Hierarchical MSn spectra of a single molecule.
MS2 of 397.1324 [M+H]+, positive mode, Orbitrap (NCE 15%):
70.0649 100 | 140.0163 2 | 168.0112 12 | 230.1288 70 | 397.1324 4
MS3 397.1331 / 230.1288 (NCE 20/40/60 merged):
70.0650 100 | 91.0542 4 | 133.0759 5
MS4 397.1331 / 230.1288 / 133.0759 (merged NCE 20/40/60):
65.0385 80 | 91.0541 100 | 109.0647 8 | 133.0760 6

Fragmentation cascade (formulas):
C20H21N4O3S+, minus C7H5NO2S gives C13H16N3O+, minus C5H7NO gives C8H9N2+
FORMULA	C20H20N4O3S
SMILES	Cc1cccc(-c2noc(C3CCCN3C(=O)CNC(=O)c3cccs3)n2)c1
NAME	N-(2-{2-[3-(3-METHYLPHENYL)-1,2,4-OXADIAZOL-5-YL]PYRROLIDIN-1-YL}-2-OXOETHYL)THIOPHENE-2-CARBOXAMIDE
